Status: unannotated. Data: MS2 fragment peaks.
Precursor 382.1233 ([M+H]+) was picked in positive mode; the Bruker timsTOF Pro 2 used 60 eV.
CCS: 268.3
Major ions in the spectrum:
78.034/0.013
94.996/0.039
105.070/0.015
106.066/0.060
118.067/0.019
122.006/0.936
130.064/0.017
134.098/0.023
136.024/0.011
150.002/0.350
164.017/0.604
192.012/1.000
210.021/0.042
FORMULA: C20H19N3O3S
SMILES: Cc1oc(-c2cccs2)nc1C(=O)NCC(=O)N1CCCc2ccccc21
NAME: 5-methyl-N-[2-oxo-2-(1,2,3,4-tetrahydroquinolin-1-yl)ethyl]-2-(thiophen-2-yl)-1,3-oxazole-4-carboxamide
